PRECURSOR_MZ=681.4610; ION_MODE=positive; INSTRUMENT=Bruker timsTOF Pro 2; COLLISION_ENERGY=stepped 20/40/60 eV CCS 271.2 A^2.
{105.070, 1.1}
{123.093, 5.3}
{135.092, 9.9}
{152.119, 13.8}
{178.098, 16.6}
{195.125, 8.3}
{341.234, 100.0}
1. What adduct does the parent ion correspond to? [2M+H]+
2. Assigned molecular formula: C20H28N4O
3. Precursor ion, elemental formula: C40H57N8O2+
4. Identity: 3-(1-methyl-1H-pyrazol-4-yl)-N-[2-methyl-2-(4-methylphenyl)propyl]pyrrolidine-1-carboxamide
5. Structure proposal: c1(C2CCN(C(=O)NCC(C)(C)c3ccc(C)cc3)C2)cnn(C)c1
